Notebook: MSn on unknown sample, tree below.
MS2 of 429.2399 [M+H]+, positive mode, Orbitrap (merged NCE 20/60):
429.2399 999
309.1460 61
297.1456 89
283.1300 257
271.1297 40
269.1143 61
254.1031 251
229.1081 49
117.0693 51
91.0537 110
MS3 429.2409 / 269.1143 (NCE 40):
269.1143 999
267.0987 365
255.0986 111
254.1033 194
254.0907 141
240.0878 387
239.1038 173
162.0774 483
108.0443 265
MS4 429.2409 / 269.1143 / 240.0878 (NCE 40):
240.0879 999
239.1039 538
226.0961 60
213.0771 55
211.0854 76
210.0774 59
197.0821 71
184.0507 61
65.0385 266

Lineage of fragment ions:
C25H29N6O+, minus C12H16 gives C13H13N6O+, minus CH3N gives C12H10N5O+
Best-fit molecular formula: C25H28N6O. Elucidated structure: COc1ccc(Nc2nc(N3CCC(Cc4ccccc4)CC3)nc3c2cnn3C)cc1.
